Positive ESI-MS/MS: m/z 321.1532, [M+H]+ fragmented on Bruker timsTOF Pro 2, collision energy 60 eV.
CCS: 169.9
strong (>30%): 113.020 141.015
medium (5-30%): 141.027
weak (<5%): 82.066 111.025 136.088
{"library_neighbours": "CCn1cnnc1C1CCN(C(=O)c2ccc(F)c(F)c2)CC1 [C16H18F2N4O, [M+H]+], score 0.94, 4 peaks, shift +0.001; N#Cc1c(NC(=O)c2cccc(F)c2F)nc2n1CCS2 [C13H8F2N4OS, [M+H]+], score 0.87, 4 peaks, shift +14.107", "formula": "C16H18F2N4O", "fragments": "141.015 C7H3F2O+; 113.020 C6H3F2+", "rdbe": "9", "smiles": "CCn1cnnc1C1CCN(C(=O)c2cc(F)ccc2F)CC1"}
